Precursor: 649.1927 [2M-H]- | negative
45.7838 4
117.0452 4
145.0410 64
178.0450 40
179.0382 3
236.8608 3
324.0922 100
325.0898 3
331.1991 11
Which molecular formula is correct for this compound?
C16H15N5OS
Formula, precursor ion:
C32H29N10O2S2-
Which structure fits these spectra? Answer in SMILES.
CCc1nc(NCc2ccc3[nH]c(=O)[nH]c3c2)c2ccsc2n1
Instrument:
Bruker timsTOF Pro 2
Energy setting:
40 eV
Collision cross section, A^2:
265.8
